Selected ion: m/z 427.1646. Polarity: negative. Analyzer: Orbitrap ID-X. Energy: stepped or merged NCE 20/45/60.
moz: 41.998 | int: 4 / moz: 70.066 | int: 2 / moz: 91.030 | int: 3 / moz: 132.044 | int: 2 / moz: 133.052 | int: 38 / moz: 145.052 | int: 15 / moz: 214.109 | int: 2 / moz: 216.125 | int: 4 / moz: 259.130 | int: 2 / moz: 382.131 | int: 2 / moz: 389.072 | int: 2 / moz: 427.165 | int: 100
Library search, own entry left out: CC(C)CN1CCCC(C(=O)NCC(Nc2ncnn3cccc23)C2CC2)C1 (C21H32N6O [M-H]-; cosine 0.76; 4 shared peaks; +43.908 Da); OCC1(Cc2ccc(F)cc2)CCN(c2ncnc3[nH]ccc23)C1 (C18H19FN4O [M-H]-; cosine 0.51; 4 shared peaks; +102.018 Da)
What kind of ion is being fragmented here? [M-H]-
Which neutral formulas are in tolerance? C18H31ClF2N2O3S (+1.6 ppm), C21H25ClN6O2 (-2.0 ppm), C14H24N10O4S (+3.8 ppm), C20H30FN2O3PS (+4.7 ppm), C13H26ClFN8O5 (+4.7 ppm); 81 CHNOPSFCl formulas within 5 ppm
Identify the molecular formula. C21H25ClN6O2
Precursor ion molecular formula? C21H24ClN6O2-
Assigned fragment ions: 216.125 C11H14N5-; 145.052 C7H5N4-; 133.052 C6H5N4-; 41.998 CNO-
Class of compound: Carboxylic acids and derivatives / Amino acids, peptides, and analogues
What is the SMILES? NC1(C(=O)NC(CCO)c2ccc(Cl)cc2)CCN(c2ncnc3[nH]ccc23)CC1
Known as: capivasertib
